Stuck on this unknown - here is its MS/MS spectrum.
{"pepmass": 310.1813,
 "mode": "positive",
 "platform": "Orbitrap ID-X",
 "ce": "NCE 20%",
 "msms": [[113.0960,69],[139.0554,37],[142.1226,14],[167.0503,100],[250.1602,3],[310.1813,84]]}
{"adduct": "[M+H]+", "formula": "C17H24FNO3", "groups": "ester; methoxy; tertiary amine; benzene ring; aryl fluoride", "smiles": "C1CC(CCN(C)C(C(=O)OC)c2ccc(F)cc2)CCO1"}
